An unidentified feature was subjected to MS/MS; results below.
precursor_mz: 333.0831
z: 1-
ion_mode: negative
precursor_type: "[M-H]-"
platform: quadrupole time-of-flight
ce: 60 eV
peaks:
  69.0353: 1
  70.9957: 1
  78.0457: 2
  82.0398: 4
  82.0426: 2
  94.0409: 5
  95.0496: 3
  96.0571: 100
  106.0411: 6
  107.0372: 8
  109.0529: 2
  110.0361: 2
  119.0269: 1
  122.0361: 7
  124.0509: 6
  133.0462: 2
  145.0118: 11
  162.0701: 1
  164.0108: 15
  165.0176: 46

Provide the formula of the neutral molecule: C15H15FN4O2S
Structure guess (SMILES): c1(F)cccc2sc(C(=O)NC(CO)c3n[nH]c(C)n3)c(C)c12
